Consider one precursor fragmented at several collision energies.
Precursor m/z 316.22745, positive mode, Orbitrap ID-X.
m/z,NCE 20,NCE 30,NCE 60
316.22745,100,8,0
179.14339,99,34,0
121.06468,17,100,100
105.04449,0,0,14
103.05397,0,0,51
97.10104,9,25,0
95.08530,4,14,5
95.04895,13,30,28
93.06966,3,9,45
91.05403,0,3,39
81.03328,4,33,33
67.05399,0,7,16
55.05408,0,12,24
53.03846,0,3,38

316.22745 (C20H30NO2+) rules the low-energy spectrum, and 121.06468 (C8H9O+) rules the high-energy one.
ADDUCT: [M+H]+
FRAGMENTS: 179.14339 C12H19O+, 121.06468 C8H9O+, 103.05397 C8H7+, 97.10104 C7H13+, 95.08530 C7H11+, 95.04895 C6H7O+, 93.06966 C7H9+, 91.05403 C7H7+
FORMULA: C20H29NO2
SMILES: C(CNC(=O)C=CC=CCCCCCCC)c1ccc(O)cc1
NAME: (2E,4E)-N-[2-(4-hydroxyphenyl)ethyl]dodeca-2,4-dienamide
REPORTED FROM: Anacyclus pyrethrum
